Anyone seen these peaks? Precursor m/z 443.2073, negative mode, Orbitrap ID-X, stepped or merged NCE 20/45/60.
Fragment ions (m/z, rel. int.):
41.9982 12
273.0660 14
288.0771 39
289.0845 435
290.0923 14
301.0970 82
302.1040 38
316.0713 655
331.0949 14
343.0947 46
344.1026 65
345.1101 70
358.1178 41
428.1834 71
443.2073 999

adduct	[M-H]-
precursor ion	C26H27N4O3-
fragments	428.1834 C25H24N4O3-; 316.0713 C18H10N3O3-; 301.0970 C19H13N2O2-
neutral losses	CH3 (a methyl radical) to 428.1834
formula	C26H28N4O3
class	Organic acids and derivatives > Carboxylic acids and derivatives > Amino acids, peptides, and analogues
smiles	COc1ccc2[nH]cc(C=C3C(=O)Nc4ccc(NC(=O)CCN5CCCCC5)cc43)c2c1
